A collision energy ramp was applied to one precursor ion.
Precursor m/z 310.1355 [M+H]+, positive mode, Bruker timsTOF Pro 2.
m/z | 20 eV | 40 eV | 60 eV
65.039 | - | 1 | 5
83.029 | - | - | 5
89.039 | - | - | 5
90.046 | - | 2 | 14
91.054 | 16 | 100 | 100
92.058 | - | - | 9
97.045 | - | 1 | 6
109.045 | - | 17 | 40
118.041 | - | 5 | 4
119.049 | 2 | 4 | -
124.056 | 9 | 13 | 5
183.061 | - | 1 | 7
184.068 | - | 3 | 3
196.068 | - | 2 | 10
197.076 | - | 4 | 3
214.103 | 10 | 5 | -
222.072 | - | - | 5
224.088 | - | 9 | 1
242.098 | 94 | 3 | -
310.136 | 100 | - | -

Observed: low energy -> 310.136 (C18H17FN3O+) base peak; high energy -> 91.054 (C7H7+) base peak.
Q: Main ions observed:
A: 242.098 C15H13FNO+; 124.056 C7H7FN+; 109.045 C7H6F+; 91.054 C7H7+
Q: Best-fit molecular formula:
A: C18H16FN3O
Q: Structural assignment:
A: O=C(NCc1ccc(F)cc1)c1ccc(Cn2ccnc2)cc1
Q: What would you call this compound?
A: N-[(4-fluorophenyl)methyl]-4-[(1H-imidazol-1-yl)methyl]benzamide
